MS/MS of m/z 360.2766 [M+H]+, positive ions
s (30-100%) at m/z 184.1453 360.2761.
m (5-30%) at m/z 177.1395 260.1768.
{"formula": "C20H33N5O", "rdbe": "7", "smiles": "CC(CN1CCN(C)CC1)NC(=O)N1CCC(Cc2cccnc2)CC1", "instrument": "Bruker timsTOF Pro 2", "collision_energy": "20 eV", "ccs": "190.8"}
